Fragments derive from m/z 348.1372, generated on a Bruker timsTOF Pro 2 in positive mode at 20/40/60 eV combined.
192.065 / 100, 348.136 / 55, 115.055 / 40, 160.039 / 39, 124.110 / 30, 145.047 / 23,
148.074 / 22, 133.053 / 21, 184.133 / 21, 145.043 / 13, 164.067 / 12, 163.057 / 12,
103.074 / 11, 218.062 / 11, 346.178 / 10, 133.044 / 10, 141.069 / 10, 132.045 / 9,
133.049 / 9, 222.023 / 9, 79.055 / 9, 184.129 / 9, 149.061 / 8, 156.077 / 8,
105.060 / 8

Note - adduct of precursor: [M+H]+. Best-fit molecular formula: C17H21N3O3S. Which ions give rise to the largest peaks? 192.065 C10H10NO3+; 160.039 C9H6NO2+; 133.053 C8H7NO+. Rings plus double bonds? 9. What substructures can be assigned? ester; amide; methoxy; benzene ring. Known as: methyl 3-methyl-4-[N-(propan-2-yl)-4-ethyl-1,2,3-thiadiazole-5-amido]benzoate. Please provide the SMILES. n1nsc(C(=O)N(c2ccc(C(=O)OC)cc2C)C(C)C)c1CC.
